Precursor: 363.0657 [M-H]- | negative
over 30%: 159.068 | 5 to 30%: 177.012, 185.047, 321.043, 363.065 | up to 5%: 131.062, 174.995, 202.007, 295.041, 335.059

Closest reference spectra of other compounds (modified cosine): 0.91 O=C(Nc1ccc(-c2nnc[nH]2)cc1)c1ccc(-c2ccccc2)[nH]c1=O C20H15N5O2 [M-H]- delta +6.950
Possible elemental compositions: C19H13ClN4O2 (+0.8 ppm), C12H23F2O4PS2 (-3.8 ppm), C12H16N2O11 (-6.7 ppm), C16H14ClF5N2 (-9.9 ppm); 145 CHNOPSFCl formulas within 10 ppm
Write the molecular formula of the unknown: C19H13ClN4O2
Predicted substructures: amide; phenol; benzene ring; aryl chloride
Tentative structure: O=C(Nc1cccc(-c2nnc[nH]2)c1)c1cc(Cl)c2ccccc2c1O
Which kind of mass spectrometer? Bruker timsTOF Pro 2
Energy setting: 40 eV
CCS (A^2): 184.7
